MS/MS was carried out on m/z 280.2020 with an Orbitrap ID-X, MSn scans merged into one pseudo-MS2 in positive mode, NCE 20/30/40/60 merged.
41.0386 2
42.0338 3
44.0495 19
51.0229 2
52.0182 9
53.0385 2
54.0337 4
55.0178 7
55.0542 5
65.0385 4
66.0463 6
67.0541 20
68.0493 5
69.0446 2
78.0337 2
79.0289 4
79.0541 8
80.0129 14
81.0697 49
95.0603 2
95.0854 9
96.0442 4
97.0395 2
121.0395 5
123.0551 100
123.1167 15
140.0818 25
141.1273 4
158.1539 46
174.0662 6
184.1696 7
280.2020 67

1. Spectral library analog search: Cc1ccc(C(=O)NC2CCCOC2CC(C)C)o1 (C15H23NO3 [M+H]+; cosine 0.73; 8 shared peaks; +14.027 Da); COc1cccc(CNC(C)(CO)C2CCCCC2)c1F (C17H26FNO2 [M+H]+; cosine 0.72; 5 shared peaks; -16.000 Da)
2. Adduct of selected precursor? [M+H]+
3. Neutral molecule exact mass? 279.1947
4. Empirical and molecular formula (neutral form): C15H25N3O2
5. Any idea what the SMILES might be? CC(NC(CCO)C1CCCCC1)c1ccc(=O)[nH]n1
